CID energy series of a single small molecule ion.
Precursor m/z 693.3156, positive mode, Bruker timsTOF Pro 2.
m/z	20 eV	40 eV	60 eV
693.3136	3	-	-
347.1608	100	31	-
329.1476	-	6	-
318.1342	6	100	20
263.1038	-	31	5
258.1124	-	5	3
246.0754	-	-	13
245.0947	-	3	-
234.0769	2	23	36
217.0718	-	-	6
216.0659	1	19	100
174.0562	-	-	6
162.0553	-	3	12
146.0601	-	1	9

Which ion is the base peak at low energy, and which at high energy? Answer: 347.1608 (C18H23N2O5+) and 216.0659 (C12H10NO3+), respectively.
Ion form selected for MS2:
[2M+H]+
Which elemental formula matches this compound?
C18H22N2O5
Output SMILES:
O=C(O)CCN(C(=O)C1CNC(=O)c2ccccc21)C1CCOCC1
Exam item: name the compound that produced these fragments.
3-[N-(oxan-4-yl)-1-(1-oxo-1,2,3,4-tetrahydroisoquinolin-4-yl)formamido]propanoic acid
